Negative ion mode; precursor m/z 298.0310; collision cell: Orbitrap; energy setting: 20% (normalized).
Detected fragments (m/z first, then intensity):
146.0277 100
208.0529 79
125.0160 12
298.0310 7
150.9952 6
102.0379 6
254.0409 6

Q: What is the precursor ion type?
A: [M-H]-
Q: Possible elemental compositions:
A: C13H14ClNO3S (-0.1 ppm), C12H14NO4PS (+0.5 ppm), C7H15ClN5O2PS (+3.4 ppm), C8H14ClF4NO2S (+4.3 ppm), C8H9ClF3N5O2 (-4.7 ppm); 31 CHNOPSFCl formulas within 5 ppm
Q: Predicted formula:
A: C13H14ClNO3S
Q: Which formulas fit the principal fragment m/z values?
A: 208.0529 C11H11ClNO-; 150.9952 C8H4ClO-; 146.0277 C5H8NO2S-; 125.0160 C7H6Cl-; 102.0379 C4H8NS-
Q: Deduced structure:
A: S1CCC(NC(=O)Cc2ccc(Cl)cc2)(C(=O)O)C1
